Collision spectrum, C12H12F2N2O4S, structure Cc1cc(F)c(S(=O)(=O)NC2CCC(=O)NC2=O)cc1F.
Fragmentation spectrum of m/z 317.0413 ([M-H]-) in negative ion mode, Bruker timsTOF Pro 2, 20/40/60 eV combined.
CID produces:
<peaks>
- 77.965[10]
- 87.024[3]
- 107.030[54]
- 127.037[100]
- 142.048[5]
- 186.003[4]
- 190.998[44]
- 206.009[30]
- 206.062[6]
- 233.071[2]
- 290.030[5]
- 297.035[19]
- 317.041[81]
</peaks>
Collision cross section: 164.3
